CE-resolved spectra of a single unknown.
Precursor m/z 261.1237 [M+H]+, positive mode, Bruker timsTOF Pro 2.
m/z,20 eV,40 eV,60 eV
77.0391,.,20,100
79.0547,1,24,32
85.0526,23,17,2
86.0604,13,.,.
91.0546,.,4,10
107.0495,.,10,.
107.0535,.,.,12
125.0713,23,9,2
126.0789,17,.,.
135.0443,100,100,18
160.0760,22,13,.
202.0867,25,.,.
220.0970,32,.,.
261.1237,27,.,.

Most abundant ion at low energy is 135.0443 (C8H7O2+); at high energy it is 77.0391 (C6H5+).
Assigned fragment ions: 135.0443 C8H7O2+, 126.0789 C6H10N2O+, 125.0713 C6H9N2O+, 107.0495 C7H7O+, 79.0547 C6H7+, 77.0391 C6H5+. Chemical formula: C14H16N2O3. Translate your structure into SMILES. OC(=O)c1ccccc1CN(C)c1c(C)noc1C.
